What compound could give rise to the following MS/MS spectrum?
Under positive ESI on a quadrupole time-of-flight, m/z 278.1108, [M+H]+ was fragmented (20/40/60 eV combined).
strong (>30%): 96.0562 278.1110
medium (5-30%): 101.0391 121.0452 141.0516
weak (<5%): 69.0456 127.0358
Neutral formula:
C14H13F2N3O
Detected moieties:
amide, benzene ring, aryl fluoride
Report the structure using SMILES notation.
CC(CC(=O)Nc1cnccn1)c1ccc(F)cc1F
Compound:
3-(2,4-difluorophenyl)-N-(pyrazin-2-yl)butanamide
